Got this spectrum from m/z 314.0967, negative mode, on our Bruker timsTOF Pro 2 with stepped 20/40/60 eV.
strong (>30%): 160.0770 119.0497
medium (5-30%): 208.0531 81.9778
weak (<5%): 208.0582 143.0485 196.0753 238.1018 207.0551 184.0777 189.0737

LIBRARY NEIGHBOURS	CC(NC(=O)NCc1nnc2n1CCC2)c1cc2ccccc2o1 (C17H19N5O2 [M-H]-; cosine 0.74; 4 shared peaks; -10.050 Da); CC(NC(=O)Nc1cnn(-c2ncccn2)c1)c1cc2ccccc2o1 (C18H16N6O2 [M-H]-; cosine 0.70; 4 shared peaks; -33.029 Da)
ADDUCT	[M-H]-
CANDIDATE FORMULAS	C16H17N3O2S (-0.5 ppm), C9H17N9S2 (-2.7 ppm), C11H17F4N3OS (+3.6 ppm), C11H12F3N7O (-5.0 ppm), C8H16ClF2N7O2 (+5.6 ppm); 49 CHNOPSFCl formulas within 10 ppm
FORMULA	C16H17N3O2S
FRAGMENTS	160.0770 C10H10NO-; 143.0485 C10H7O-; 119.0497 C8H7O-
GROUPS	urea; benzene ring; furan; thiazole
NAME	1-[(1R)-1-(1-benzofuran-2-yl)ethyl]-3-[(5-methyl-1,3-thiazol-2-yl)methyl]urea
SMILES	Cc1cnc(CNC(=O)NC(C)c2cc3ccccc3o2)s1
